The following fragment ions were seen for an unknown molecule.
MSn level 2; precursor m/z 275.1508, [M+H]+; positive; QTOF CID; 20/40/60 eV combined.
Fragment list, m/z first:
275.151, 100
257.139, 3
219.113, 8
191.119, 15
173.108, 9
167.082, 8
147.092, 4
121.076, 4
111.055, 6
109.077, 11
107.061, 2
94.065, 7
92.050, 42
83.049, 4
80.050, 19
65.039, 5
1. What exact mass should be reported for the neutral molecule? 274.1430
2. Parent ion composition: C14H19N4O2+
3. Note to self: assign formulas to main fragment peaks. 191.119 C11H15N2O+; 173.108 C11H13N2+; 109.077 C6H9N2+; 92.050 C6H6N+; 80.050 C5H6N+
4. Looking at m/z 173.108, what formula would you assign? C11H13N2+
5. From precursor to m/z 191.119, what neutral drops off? C3H4N2O
6. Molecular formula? C14H18N4O2
7. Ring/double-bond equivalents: 8
8. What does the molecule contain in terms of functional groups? secondary amine, pyridine
9. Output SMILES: O1C(CNCc2ccccn2)CCC1c1nc(C)no1
